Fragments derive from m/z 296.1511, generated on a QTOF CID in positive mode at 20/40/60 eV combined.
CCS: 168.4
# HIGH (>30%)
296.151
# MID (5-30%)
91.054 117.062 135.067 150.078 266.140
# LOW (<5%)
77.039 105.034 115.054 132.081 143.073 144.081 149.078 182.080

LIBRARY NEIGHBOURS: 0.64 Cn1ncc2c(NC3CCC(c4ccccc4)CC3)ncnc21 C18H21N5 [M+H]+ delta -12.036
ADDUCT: [M+H]+
NEUTRAL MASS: 295.1433
FORMULA: C16H17N5O
SMILES: Cc1nnc2ccc(NC3CCOC3c3ccccc3)nn12
